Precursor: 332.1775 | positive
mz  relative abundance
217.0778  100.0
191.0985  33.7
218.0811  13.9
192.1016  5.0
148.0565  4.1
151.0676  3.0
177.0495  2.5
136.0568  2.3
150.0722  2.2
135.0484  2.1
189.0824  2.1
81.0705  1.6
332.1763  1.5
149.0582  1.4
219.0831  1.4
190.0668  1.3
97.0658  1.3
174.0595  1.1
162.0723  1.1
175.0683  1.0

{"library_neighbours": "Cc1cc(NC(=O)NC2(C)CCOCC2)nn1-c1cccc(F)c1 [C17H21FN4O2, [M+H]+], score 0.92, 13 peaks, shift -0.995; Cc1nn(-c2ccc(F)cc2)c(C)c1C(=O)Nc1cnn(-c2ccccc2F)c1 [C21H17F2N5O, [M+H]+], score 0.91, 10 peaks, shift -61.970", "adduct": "[M+H]+", "candidate_formulas": "C13H25F4N3S (-0.9 ppm), C18H22FN3O2 (+1.9 ppm), C16H27FNO3P (-3.1 ppm); 37 CHNOPSFCl formulas within 10 ppm", "formula": "C18H22FN3O2", "fragments": "217.0778 C12H10FN2O+; 191.0985 C11H12FN2+", "smiles": "Cc1nn(-c2ccc(F)cc2)c(C)c1C(=O)NCC1CCCOC1", "instrument": "Bruker timsTOF Pro 2", "collision_energy": "40 eV", "ccs": "183.3"}
